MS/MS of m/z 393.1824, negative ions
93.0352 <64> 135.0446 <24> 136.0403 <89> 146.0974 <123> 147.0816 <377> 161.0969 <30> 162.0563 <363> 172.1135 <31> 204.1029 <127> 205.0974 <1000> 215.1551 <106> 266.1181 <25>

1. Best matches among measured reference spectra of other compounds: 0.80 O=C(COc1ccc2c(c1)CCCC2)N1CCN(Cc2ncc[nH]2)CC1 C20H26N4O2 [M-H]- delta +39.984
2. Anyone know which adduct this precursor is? [M-H]-
3. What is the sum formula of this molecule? C23H26N2O4
4. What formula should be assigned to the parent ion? C23H25N2O4-
5. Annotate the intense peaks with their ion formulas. 215.1551 C14H19N2-; 205.0974 C11H13N2O2-; 204.1029 C12H14NO2-; 162.0563 C9H8NO2-; 147.0816 C10H11O-; 146.0974 C10H12N-; 136.0403 C7H6NO2-; 93.0352 C6H5O-
6. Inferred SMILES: c12cc(OCC(=O)N3CCN(C(=O)c4ccccc4O)CC3)ccc1CCCC2
7. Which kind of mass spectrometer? Bruker timsTOF Pro 2
8. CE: 40 eV
9. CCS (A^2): 198.5
